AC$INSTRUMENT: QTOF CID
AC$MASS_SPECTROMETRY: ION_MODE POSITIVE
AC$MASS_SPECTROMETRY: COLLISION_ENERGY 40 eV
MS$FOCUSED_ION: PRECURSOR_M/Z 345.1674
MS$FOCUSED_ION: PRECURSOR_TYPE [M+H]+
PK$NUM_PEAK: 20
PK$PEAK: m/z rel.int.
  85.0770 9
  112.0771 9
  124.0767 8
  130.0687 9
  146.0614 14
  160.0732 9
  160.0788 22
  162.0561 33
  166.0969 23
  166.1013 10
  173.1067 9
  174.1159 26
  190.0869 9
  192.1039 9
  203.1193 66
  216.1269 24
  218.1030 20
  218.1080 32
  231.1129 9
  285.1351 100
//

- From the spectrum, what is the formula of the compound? C16H20N6O3
- Candidate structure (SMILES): COC(=O)c1ccc(N2CCN(C(=O)Cn3cnnn3)C(C)C2)cc1
